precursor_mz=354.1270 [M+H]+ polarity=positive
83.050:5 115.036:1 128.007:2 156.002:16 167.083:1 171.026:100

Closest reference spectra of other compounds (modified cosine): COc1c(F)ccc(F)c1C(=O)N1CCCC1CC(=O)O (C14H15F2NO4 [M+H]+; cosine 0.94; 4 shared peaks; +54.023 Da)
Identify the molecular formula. C16H17F2N3O4
Major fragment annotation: 171.026 C8H5F2O2+; 83.050 C5H7O+
Which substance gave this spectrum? 3,6-difluoro-2-methoxy-N-{[(2S,3S)-2-(3-methyl-1,2,4-oxadiazol-5-yl)oxolan-3-yl]methyl}benzamide
Please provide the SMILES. COc1c(F)ccc(F)c1C(=O)NCC1CCOC1c1nc(C)no1
Instrument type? Bruker timsTOF Pro 2
CE: 40 eV
CCS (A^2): 173.9
